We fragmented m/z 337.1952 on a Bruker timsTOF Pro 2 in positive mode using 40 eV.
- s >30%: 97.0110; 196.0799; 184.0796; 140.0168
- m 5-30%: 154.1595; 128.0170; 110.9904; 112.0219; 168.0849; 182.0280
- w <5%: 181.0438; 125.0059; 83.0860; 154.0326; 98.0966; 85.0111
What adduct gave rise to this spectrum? [M+H]+
Monoisotopic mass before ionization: 336.1871
Can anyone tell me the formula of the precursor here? C18H29N2O2S+
Which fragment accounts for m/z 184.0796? C9H14NOS+
Formula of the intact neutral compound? C18H28N2O2S
Notes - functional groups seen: amide; thiophene
Proposed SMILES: CC(=O)NCc1ccc(C(=O)N(CC(C)C)C2CCCCC2)s1
Compound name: N-cyclohexyl-5-(acetamidomethyl)-N-(2-methylpropyl)thiophene-2-carboxamide
